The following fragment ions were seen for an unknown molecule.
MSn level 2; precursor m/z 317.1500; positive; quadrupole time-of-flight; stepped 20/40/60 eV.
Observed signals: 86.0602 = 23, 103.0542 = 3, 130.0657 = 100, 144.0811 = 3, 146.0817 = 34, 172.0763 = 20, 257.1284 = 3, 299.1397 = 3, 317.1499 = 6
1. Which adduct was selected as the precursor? [M+H]+
2. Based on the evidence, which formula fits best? C17H20N2O4
3. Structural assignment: O=C(O)CC1COCCN1C(=O)CCc1ccc2[nH]ccc2c1
